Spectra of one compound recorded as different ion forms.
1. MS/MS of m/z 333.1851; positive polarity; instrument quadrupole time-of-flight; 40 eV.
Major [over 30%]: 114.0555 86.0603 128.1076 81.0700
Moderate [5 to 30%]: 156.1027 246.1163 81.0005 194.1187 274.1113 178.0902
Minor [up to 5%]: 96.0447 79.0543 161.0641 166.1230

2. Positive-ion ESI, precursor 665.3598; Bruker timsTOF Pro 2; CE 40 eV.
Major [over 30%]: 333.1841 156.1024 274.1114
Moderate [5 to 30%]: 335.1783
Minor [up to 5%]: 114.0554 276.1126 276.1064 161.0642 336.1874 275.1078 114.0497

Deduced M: 332.1778 from 333.1851 as [M+H]+, 332.1763 from 665.3598 as [2M+H]+.
Question: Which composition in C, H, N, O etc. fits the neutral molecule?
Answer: C15H28N2O4S
Question: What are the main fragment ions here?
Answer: from the [M+H]+ precursor, 156.1027 C8H14NO2+, 128.1076 C7H14NO+, 114.0555 C5H8NO2+, 86.0603 C4H8NO+, 81.0700 C6H9+
Question: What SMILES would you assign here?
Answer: CC(C)NC(=O)CCCC(=O)NC1CCCC(S(C)(=O)=O)C1
